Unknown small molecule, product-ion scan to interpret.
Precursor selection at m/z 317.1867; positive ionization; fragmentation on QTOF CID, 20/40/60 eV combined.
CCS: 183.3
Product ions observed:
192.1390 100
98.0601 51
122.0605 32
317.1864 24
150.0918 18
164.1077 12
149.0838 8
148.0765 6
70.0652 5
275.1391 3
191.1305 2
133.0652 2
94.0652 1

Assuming [M+H]+, subtracting the adduct gives 317.1867 - 1.0073 = 316.1794 Da for the neutral.
Accurate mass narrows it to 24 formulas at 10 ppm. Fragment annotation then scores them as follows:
C18H24N2O3 +2.3 ppm, 100%
C12H25N6O2P +5.6 ppm, 100%
C11H21FN8O2 +7.2 ppm, 100%
Fragment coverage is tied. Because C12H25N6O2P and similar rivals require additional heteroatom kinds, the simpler C18H24N2O3 is chosen (+2.3 ppm; RDBE 8).
Observed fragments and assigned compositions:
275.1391 C15H19N2O3+, loss of propene (C3H6)
192.1390 C12H18NO+, loss of C6H7NO2
164.1077 C10H14NO+, loss of C8H11NO2
150.0918 C9H12NO+, loss of C9H13NO2
149.0838 C9H11NO+, loss of C9H14NO2
148.0765 C9H10NO+, loss of C9H15NO2
122.0605 C7H8NO+, loss of C11H17NO2
98.0601 C5H8NO+, loss of C13H17NO2
70.0652 C4H8N+, loss of C14H17NO3
Pieces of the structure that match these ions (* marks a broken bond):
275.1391 *Oc1ccc2c(c1)CCCN2C(=O)C1CCCC(=O)N1
192.1390 *N1CCCc2cc(OC(C)C)ccc21
150.0918 *Oc1ccc2c(c1)CCCN2*
149.0838 *Oc1ccc2c(c1)CCCN2*
Spectrum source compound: CC(C)Oc1ccc2c(c1)CCCN2C(=O)C1CCCC(=O)N1, C18H24N2O3.
